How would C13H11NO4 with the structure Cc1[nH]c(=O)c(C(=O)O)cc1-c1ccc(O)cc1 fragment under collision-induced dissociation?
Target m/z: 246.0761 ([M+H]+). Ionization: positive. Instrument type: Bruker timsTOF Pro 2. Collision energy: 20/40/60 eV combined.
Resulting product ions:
[228.066 100] "C13H10NO3+"
[145.065 33]
[127.055 14]
[131.049 10]
[172.076 9] "C11H10NO+"
[115.055 9]
[200.071 6] "C12H10NO2+"
[91.055 5]
[103.055 5]
[77.039 5] "C6H5+"
[117.070 5]
[157.055 4]
[144.056 3]
[185.048 3] "C11H7NO2+"
[144.081 2] "C10H10N+"
